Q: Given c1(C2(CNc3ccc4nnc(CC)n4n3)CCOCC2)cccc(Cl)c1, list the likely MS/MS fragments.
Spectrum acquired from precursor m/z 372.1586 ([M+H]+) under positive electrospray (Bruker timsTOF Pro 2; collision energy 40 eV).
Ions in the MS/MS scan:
**+++ >30%** 372.158 [C19H23ClN5O+] 177.101 149.082 [C7H9N4+]
**++ 5-30%** 164.094 [C7H10N5+]
**+ <5%** 176.093 [C8H10N5+] 148.076 147.067 [C7H7N4+] 95.048 [C6H7O+]
Ion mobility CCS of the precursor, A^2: 186.4
